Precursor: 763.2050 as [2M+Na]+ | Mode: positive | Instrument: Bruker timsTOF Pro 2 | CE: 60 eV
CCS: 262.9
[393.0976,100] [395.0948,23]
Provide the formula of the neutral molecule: C20H19ClN2O3
MS2 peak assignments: 393.0976 C20H19ClN2NaO3+
